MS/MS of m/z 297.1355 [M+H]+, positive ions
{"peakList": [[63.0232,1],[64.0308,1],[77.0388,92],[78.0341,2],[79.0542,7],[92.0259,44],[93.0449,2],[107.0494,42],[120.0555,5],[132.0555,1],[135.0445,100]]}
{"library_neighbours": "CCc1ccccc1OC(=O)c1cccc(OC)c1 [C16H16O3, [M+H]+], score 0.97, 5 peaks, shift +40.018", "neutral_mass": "296.1273", "candidate_formulas": "C16H16N4O2 (+3.0 ppm), C12H21FO7 (+3.7 ppm), C8H21ClN8S (-5.5 ppm); 29 CHNOPSFCl formulas within 10 ppm", "formula": "C16H16N4O2", "groups": "amide, methoxy, benzene ring, pyridine", "smiles": "COc1ccc(C(=O)N(C)Cc2nnc3ccccn23)cc1", "name": "4-methoxy-N-methyl-N-({[1,2,4]triazolo[4,3-a]pyridin-3-yl}methyl)benzamide", "instrument": "Bruker timsTOF Pro 2", "collision_energy": "60 eV", "ccs": "172.3"}
